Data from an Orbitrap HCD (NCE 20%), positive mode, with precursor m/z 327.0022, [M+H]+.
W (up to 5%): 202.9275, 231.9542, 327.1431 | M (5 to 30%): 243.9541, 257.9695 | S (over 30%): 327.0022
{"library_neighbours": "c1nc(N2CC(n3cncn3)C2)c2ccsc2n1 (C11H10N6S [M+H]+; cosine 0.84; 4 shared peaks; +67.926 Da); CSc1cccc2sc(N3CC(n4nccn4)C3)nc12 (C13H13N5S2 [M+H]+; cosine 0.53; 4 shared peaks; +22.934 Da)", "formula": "C10H11BrN6S", "name": "5-bromo-2-(methylsulfanyl)-4-[3-(2H-1,2,3-triazol-2-yl)azetidin-1-yl]pyrimidine", "smiles": "CSc1ncc(Br)c(N2CC(n3nccn3)C2)n1"}
